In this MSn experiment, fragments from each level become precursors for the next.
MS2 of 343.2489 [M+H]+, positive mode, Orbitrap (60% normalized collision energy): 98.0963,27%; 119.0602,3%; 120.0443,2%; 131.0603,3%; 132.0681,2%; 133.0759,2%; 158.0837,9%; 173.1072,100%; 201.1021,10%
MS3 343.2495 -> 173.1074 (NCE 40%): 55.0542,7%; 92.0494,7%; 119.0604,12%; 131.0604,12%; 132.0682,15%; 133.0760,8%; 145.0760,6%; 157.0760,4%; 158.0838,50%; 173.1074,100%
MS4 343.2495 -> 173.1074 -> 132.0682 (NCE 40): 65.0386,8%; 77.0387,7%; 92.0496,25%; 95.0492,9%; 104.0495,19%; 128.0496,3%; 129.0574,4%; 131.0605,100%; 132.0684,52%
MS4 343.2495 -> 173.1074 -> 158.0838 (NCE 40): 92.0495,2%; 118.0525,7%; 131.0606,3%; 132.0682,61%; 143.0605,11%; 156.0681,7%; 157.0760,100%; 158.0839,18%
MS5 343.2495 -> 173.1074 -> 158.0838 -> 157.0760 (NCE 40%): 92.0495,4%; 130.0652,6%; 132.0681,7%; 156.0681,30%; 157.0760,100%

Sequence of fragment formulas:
C20H31N4O+ -(C9H18N2O)-> C11H13N2+ -(C3H5)-> C8H8N2+
C20H31N4O+ -(C9H18N2O)-> C11H13N2+ -(CH3)-> C10H10N2+ -(H)-> C10H9N2+
Formula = C20H30N4O
Smiles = CN(C)CC1CCN(C(=O)C(C)(C)Cc2nc3ccccc3[nH]2)CC1
